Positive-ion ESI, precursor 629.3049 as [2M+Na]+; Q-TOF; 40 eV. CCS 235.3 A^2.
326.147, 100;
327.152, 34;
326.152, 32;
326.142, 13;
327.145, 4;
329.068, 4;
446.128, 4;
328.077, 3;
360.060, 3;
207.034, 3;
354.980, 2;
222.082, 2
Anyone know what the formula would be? C16H21N3O3
